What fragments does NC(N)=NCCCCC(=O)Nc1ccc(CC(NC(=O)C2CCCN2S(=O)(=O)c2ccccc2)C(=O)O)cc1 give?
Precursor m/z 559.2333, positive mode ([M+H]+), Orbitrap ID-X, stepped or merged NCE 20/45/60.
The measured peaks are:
s > 30 %: 141.0004 [C6H5O2S+],210.0587 [C10H12NO2S+]
m 5–30 %: 77.0384 [C6H5+],95.0489,100.0754 [C5H10NO+],120.0805 [C8H10N+],142.0973 [C6H12N3O+],217.1340 [C13H17N2O+],276.1828 [C14H22N5O+],559.2337 [C26H35N6O6S+]
w ≤ 5 %: 56.0493 [C3H6N+],70.0649 [C4H8N+],82.0649 [C5H8N+],99.0914 [C5H11N2+],105.0445 [C6H5N2+],188.1307,214.1345 [C13H16N3+],216.1499 [C13H18N3+],372.1386 [C19H22N3O3S+]
